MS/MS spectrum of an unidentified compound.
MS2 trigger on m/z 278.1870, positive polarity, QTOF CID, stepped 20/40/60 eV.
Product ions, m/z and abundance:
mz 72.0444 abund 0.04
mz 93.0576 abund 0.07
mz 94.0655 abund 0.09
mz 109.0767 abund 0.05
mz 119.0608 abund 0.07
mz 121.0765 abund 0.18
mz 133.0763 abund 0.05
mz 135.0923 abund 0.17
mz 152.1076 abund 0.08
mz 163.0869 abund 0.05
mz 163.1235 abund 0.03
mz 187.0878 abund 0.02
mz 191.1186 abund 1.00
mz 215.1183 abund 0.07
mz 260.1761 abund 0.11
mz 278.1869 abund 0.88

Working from [M+H]+: M = 278.1870 - 1.0073 = 277.1797 Da.
Within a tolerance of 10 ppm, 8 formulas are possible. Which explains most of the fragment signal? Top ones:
C15H23N3O2 +2.5 ppm, 96%
C10H24ClN7 +5.6 ppm, 55%
C8H20FN9O +8.1 ppm, 78%
Assigned: C15H23N3O2; ppm error +2.5; rings + double bonds 6.
Consistent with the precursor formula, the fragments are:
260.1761 C15H22N3O+, loss of water (H2O)
191.1186 C11H15N2O+, loss of C4H9NO
152.1076 C9H14NO+, loss of C6H10N2O
135.0923 C8H11N2+, loss of C7H13NO2
121.0765 C7H9N2+, loss of C8H15NO2
94.0655 C6H8N+, loss of C9H16N2O2
93.0576 C6H7N+, loss of C9H17N2O2
Fragment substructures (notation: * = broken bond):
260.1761 *C1(CC(=O)N(C)C)CCCN(c2ccncc2C)C1
191.1186 *C1(O)CCCN(c2ccncc2C)C1
94.0655 *c1ccncc1C
93.0576 *c1ccncc1C
Final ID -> c1(N2CCCC(O)(CC(=O)N(C)C)C2)ccncc1C | C15H23N3O2
